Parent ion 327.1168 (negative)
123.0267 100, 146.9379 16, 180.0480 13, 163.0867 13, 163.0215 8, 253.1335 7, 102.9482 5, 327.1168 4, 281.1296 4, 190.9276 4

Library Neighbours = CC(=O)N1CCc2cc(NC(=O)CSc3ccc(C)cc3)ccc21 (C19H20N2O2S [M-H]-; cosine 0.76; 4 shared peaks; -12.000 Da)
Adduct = [M-H]-
Formula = C18H20N2O2S
Fragments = 180.0480 C9H10NOS-, 163.0867 C9H11N2O-, 123.0267 C7H7S-
Groups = amide; methoxy; thioether; benzene ring
Smiles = COc1cc(C=NNC(=O)CSc2ccccc2C)ccc1C
Instrument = Orbitrap ID-X
Collision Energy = NCE 30
